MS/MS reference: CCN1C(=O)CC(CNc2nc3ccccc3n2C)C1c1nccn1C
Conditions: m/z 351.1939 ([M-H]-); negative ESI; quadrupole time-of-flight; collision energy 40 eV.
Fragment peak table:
81.0459 4
106.0541 3
121.0768 12
131.0485 23
144.0571 4
146.0721 100
176.0837 3
197.0589 2
212.0832 3
351.1932 15
Ion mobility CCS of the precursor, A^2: 183.7
